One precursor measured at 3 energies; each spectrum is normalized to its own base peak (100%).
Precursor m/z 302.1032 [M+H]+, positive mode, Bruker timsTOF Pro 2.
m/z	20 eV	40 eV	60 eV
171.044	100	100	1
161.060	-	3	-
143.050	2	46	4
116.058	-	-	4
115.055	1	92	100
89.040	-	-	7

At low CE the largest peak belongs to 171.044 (C11H7O2+); by high CE, 115.055 (C9H7+) is largest.
Question: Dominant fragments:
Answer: 171.044 C11H7O2+, 143.050 C10H7O+, 115.055 C9H7+
Question: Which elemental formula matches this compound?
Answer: C16H15NO5
Question: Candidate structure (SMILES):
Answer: O=C(O)C1COCCN1C(=O)c1cccc(-c2ccoc2)c1
